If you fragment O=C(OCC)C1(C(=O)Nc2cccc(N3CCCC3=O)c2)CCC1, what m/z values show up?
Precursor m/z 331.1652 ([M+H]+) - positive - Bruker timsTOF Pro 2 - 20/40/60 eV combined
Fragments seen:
- intense (>30%): 99.0443	257.0927	285.1241
- moderate (5-30%): 81.0335	127.0759	155.0710	203.0821	239.0824	313.1553	331.1652
- faint (<5%): 175.0874	189.0659	221.0715	229.0982
